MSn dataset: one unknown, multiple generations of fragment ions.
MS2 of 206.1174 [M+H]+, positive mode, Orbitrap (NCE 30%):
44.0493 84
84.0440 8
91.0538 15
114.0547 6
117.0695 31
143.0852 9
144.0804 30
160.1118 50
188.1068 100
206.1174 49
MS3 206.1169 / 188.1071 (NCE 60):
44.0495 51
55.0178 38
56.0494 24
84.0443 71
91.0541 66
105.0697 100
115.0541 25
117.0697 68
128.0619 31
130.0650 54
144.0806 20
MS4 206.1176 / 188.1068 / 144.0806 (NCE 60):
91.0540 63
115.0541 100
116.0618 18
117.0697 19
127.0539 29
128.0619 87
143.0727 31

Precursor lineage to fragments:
C12H16NO2+, minus H2O gives C12H14NO+, minus C2H4O gives C10H10N+
formula	C12H15NO2
name	5-phenylpiperidine-3-carboxylic acid
smiles	O=C(O)C1CNCC(c2ccccc2)C1
